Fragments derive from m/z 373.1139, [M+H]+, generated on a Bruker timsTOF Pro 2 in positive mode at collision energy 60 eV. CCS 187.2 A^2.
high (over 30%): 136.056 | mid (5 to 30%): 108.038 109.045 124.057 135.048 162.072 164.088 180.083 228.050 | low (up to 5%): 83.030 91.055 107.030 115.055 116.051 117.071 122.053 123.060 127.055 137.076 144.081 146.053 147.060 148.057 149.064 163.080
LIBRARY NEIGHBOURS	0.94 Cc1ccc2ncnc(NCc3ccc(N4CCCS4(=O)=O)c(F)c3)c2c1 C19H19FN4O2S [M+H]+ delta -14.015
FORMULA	C18H17FN4O2S
PRECURSOR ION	C18H18FN4O2S+
FRAGMENTS	164.088 C10H11FN+; 136.056 C8H7FN+; 109.045 C7H6F+
RDBE	12
GROUPS	aniline nitrogen; sulfonamide; benzene ring; pyrimidine; aryl fluoride
SMILES	c1nc(NCc2ccc(N3CCCS3(=O)=O)c(F)c2)c2ccccc2n1
